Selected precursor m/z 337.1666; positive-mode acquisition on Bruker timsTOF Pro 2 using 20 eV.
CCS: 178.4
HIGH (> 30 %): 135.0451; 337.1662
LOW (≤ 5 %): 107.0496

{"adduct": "[M+H]+", "candidate_formulas": "C19H20N4O2 (+2.1 ppm), C8H23ClF2N8O2 (-2.2 ppm), C16H24N4O2S (-8.0 ppm), C12H25FN6S2 (+8.1 ppm); 44 CHNOPSFCl formulas within 10 ppm", "formula": "C19H20N4O2", "fragments": "135.0451 C8H7O2+", "smiles": "COc1cccc(C(=O)N2CCCN(c3ccc(C#N)nc3)CC2)c1"}
